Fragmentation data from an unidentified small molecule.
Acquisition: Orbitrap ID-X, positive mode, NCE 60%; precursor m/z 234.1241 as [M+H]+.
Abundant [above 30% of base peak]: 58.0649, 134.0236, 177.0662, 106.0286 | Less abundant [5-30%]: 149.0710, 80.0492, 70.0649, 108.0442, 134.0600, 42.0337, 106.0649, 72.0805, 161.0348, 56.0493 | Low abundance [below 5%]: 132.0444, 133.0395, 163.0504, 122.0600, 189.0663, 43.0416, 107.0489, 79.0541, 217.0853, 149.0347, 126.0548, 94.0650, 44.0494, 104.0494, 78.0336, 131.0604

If [M+H]+ is correct, the neutral compound is 234.1241 - 1.0073 = 233.1168 Da.
Only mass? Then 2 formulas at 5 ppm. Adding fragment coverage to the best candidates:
C12H15N3O2 +1.7 ppm, 100%
C9H16FN3O3 -3.2 ppm, 46%
Best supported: C12H15N3O2, mass error +1.7 ppm, RDBE 7.
Interpretation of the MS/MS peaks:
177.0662 C9H9N2O2+, loss of C3H7N
149.0710 C8H9N2O+, loss of C4H7NO
134.0236 C7H4NO2+, loss of C5H12N2
106.0286 C6H4NO+, loss of C6H12N2O
80.0492 C5H6N+, loss of C7H10N2O2
70.0649 C4H8N+, loss of C8H8N2O2
58.0649 C3H8N+, loss of C9H8N2O2
What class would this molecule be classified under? Diazinanes / Piperazines
Structure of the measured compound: Pardoprunox, C12H15N3O2, CN1CCN(c2cccc3[nH]c(=O)oc23)CC1.
